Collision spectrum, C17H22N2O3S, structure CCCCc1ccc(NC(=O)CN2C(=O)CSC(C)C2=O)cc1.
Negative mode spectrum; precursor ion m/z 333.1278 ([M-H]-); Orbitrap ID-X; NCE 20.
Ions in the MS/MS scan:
BIG PEAKS: [299.139 [C17H19N2O3-]]
MID-SIZE PEAKS: [124.040 [C6H6NO2-]; 231.113 [C13H15N2O2-]; 291.117 [C15H19N2O2S-]; 333.127 [C17H21N2O3S-]]
SMALL PEAKS: [158.027 [C6H8NO2S-]; 222.095]
